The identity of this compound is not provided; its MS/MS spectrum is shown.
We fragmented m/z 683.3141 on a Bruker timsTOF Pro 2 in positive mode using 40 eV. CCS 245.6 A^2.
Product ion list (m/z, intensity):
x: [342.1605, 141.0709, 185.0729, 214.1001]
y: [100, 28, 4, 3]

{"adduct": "[2M+H]+", "neutral_mass": "341.1528", "precursor_ion": "C44H39N6O2+", "formula": "C22H19N3O", "smiles": "O=C(Cc1ccc(-n2cccn2)cc1)NCc1ccc2ccccc2c1"}
